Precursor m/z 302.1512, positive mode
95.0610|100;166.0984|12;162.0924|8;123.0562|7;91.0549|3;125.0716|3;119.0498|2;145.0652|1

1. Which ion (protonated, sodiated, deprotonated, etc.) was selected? [M+H]+
2. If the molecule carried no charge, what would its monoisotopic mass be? 301.1426
3. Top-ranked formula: C16H19N3O3
4. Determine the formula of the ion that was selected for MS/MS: C16H20N3O3+
5. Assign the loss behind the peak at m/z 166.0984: C8H8O2
6. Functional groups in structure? amide, alcohol, benzene ring, pyrazole
7. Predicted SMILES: Cn1cc(CC(=O)N2CCOc3ccccc3C2CO)cn1
8. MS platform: Bruker timsTOF Pro 2
9. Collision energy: 40 eV
